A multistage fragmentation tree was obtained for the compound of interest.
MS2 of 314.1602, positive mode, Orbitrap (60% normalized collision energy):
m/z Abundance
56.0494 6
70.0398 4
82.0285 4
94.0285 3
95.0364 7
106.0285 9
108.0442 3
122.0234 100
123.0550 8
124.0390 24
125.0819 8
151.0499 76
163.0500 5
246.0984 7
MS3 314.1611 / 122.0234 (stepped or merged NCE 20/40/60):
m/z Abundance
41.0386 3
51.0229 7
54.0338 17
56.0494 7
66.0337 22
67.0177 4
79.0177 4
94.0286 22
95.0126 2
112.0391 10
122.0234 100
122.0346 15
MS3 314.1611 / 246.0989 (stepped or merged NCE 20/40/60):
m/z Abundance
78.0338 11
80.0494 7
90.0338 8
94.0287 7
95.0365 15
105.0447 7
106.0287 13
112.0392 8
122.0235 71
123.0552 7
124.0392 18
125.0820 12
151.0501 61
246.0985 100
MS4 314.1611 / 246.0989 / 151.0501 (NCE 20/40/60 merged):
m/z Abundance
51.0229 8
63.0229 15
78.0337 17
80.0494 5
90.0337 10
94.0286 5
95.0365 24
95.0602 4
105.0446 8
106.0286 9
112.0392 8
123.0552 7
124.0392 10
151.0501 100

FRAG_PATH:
C16H20N5O2+, minus C10H16N4 gives C6H4NO2+
C16H20N5O2+, minus C5H8 gives C11H12N5O2+, minus C4H5N3 gives C7H7N2O2+
{"adduct": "[M+H]+", "formula": "C16H19N5O2", "smiles": "O=C(c1ccc(OC2CCCC2)nc1)N1CC(n2nccn2)C1"}
